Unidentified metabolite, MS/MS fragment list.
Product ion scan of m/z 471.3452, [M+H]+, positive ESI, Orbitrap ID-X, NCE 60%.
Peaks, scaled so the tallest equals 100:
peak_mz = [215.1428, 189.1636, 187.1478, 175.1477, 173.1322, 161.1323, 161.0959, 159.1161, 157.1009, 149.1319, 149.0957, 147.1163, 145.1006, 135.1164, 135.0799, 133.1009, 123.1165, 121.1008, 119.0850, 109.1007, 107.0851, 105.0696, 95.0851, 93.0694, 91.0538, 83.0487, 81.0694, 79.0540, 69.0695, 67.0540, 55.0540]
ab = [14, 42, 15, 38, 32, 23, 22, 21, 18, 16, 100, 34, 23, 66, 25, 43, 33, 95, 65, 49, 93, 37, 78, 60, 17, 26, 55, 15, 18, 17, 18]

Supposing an [M+H]+ ion, M works out to 471.3452 - 1.0073 = 470.3379 Da.
Of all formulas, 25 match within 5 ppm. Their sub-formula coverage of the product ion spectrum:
C23H43FN6O3 -0.3 ppm, 97%
C28H45F3O2 +1.6 ppm, 97%
C26H42N6O2 +2.1 ppm, 100%
C30H46O4 -3.6 ppm, 100%
C31H44F2O +4.0 ppm, 100%
Coverage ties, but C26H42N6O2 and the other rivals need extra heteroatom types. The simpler C30H46O4 is right (-3.6 ppm; RDBE 8).
Sub-formulas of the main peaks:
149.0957 C10H13O+, loss of C20H34O3
135.1164 C10H15+, loss of C20H32O4
121.1008 C9H13+, loss of C21H34O4
119.0850 C9H11+, loss of C21H36O4
107.0851 C8H11+, loss of C22H36O4
95.0851 C7H11+, loss of C23H36O4
93.0694 C7H9+, loss of C23H38O4
Pathway, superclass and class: Terpenoids; Triterpenoids
It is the C30H46O4 compound drawn as C12CCC3(C)C(C(=O)C=C4C5CC(C)(C(=O)O)CCC5(C)CCC43C)C1(C)CCC(O)C2(C)C.
